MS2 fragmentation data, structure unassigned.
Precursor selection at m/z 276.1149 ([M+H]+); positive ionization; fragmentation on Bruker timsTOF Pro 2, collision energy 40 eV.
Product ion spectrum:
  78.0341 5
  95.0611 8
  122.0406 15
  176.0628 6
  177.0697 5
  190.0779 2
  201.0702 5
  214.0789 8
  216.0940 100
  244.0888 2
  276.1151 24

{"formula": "C14H14FN3O2", "smiles": "COC(=O)C1CCn2c(nnc2-c2ccccc2F)C1"}
